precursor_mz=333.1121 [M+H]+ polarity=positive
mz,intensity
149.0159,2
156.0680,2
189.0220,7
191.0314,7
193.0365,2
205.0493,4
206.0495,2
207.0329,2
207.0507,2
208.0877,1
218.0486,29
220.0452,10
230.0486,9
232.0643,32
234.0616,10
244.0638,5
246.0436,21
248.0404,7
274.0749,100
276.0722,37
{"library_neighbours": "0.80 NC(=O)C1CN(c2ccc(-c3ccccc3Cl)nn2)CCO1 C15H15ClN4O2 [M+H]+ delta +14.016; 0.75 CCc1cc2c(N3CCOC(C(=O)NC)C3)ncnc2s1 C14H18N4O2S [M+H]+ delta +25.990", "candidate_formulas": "C8H15F3N6O5 (-2.3 ppm), C16H17ClN4O2 (+2.5 ppm), C13H20F4O3S (-6.3 ppm), C13H18ClF5N2 (-9.2 ppm); 82 CHNOPSFCl formulas within 10 ppm", "formula": "C16H17ClN4O2", "fragments": "274.0749 C14H13ClN3O+; 246.0436 C12H9ClN3O+; 244.0638 C13H11ClN3+; 232.0643 C12H11ClN3+; 230.0486 C12H9ClN3+; 218.0486 C11H9ClN3+; 189.0220 C10H6ClN2+", "neutral_losses": "C4H9NO (morpholine) to 246.0436", "smiles": "c1ccc(-c2ccc(N3CCOC(C(=O)NC)C3)nn2)c(Cl)c1", "instrument": "Bruker timsTOF Pro 2", "collision_energy": "40 eV", "ccs": "176.3"}
